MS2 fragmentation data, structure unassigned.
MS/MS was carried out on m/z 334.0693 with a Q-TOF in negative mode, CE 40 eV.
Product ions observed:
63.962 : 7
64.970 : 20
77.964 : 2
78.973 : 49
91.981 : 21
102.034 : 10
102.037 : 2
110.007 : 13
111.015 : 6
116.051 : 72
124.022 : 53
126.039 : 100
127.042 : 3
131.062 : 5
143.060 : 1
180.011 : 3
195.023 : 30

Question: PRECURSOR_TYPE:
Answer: [M-H]-
Question: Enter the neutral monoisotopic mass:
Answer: 335.0762
Question: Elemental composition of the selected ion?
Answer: C15H16N3O2S2-
Question: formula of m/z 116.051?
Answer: C8H6N-
Question: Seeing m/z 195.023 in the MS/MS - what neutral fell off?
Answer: C7H9NS
Question: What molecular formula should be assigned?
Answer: C15H17N3O2S2
Question: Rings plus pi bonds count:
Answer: 9
Question: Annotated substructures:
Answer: nitrile; sulfonamide; benzene ring; thiazole
Question: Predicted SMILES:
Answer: CCc1cnc(CCNS(=O)(=O)Cc2cccc(C#N)c2)s1
Question: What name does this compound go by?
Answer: 1-(3-cyanophenyl)-N-[2-(5-ethyl-1,3-thiazol-2-yl)ethyl]methanesulfonamide
